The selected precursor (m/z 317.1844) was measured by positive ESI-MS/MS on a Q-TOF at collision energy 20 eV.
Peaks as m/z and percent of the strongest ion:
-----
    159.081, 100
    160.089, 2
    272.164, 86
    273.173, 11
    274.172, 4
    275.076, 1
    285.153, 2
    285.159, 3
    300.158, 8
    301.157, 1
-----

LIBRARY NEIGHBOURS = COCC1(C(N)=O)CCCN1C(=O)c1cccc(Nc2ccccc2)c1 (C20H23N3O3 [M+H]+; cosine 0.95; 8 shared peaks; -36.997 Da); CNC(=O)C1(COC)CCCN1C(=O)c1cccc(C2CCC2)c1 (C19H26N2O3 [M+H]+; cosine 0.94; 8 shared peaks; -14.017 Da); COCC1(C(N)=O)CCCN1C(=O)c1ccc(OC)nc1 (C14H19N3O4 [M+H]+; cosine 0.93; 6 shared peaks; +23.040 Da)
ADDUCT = [M+H]+
FORMULA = C18H24N2O3
PRECURSOR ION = C18H25N2O3+
FRAGMENTS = 300.158 C18H22NO3+; 285.159 C17H21N2O2+; 273.173 C17H23NO2+; 272.164 C17H22NO2+; 159.081 C11H11O+
SMILES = COCC1(C(N)=O)CCCN1C(=O)c1ccc2c(c1)CCCC2
NAME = 2-(methoxymethyl)-1-(5,6,7,8-tetrahydronaphthalene-2-carbonyl)pyrrolidine-2-carboxamide
